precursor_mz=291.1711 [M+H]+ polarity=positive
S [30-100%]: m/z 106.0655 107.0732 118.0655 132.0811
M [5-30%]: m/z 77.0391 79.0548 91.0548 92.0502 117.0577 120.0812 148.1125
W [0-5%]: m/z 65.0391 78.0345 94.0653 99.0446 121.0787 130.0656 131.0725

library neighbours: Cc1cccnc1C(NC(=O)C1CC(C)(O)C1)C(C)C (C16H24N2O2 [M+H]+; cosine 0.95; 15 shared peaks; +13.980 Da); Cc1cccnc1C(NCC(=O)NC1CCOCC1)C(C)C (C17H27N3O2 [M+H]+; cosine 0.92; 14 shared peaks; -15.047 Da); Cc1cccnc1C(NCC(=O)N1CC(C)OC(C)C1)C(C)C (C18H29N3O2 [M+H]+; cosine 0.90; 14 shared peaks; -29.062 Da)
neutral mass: 290.1630
candidate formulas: C16H22N2O3 (+2.7 ppm), C14H24F2N2S (+3.4 ppm), C15H27ClO3 (-3.6 ppm), C11H23ClN6O (+5.6 ppm), C10H23N6O2P (+6.2 ppm); 15 CHNOPSFCl formulas within 10 ppm
formula: C16H22N2O3
fragments: 132.0811 C9H10N+, 118.0655 C8H8N+, 107.0732 C7H9N+, 106.0655 C7H8N+, 92.0502 C6H6N+
groups: ester; amide; methoxy; pyridine
smiles: COC(=O)C1CC1C(=O)NC(c1ncccc1C)C(C)C
instrument: Bruker timsTOF Pro 2
collision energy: 60 eV
